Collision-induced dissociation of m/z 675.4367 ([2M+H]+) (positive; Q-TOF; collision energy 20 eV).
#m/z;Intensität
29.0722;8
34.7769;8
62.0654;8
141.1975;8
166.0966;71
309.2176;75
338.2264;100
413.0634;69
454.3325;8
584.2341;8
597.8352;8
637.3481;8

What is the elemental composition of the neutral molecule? C21H27N3O. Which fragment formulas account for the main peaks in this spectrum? 166.0966 C8H12N3O+. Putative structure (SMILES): CC(C)c1ccc2c(c1)C(NC(=O)C1CC1c1cnn(C)c1)CCC2.
